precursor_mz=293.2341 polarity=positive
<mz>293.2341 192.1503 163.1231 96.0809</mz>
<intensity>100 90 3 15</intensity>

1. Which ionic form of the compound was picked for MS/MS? [M+H]+
2. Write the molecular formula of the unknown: C16H28N4O
3. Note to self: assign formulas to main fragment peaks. 192.1503 C11H18N3+, 96.0809 C6H10N+
4. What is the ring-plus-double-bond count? 5
5. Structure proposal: C1CC(Cc2nccn2C)CCN1CCC(=O)NC(C)C
6. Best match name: 3-{4-[(1-methyl-1H-imidazol-2-yl)methyl]piperidin-1-yl}-N-(propan-2-yl)propanamide
7. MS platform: Bruker timsTOF Pro 2
8. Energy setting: 20 eV
9. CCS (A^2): 172.4
